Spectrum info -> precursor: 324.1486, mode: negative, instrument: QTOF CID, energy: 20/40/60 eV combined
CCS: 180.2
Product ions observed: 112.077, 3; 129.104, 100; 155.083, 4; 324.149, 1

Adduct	[M-H]-
Candidate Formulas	C13H27NO6S (-0.1 ppm), C16H24ClN3O2 (+0.5 ppm), C13H25ClFN3O3 (-3.0 ppm), C22H19N3 (-6.2 ppm); 31 CHNOPSFCl formulas within 10 ppm
Formula	C16H24ClN3O2
Groups	amide, urea, benzene ring, aryl chloride
Smiles	CCCNC(=O)C(C)NC(=O)NC(CC)c1ccc(Cl)cc1
